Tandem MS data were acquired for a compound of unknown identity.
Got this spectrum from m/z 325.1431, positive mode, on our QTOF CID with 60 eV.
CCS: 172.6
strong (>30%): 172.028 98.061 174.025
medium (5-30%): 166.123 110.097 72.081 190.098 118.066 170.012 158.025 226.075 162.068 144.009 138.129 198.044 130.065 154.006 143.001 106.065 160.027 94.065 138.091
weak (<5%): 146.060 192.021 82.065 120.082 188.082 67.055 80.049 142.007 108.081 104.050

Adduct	[M+H]+
Precursor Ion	C15H22ClN4O2+
Formula	C15H21ClN4O2
Name	4-chloro-2-methyl-5-[4-(pyrrolidine-1-carbonyl)piperidin-1-yl]-2,3-dihydropyridazin-3-one
Smiles	C1CC(C(=O)N2CCCC2)CCN1c1cnn(C)c(=O)c1Cl
